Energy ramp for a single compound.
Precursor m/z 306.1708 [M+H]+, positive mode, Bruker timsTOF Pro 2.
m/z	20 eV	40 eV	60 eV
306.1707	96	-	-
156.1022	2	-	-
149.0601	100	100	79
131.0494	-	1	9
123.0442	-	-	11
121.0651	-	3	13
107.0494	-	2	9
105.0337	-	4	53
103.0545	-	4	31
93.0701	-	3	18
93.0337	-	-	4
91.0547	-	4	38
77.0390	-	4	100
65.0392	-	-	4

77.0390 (C6H5+) becomes the base peak at high energy, while 149.0601 (C9H9O2+) holds that role at low energy.
FRAGMENTS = 149.0601 C9H9O2+; 123.0442 C7H7O2+; 121.0651 C8H9O+; 105.0337 C7H5O+; 103.0545 C8H7+; 93.0701 C7H9+; 91.0547 C7H7+; 77.0390 C6H5+
FORMULA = C17H23NO4
SMILES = CCOC(=O)C1CCCN(Cc2cccc3c2OCCO3)C1
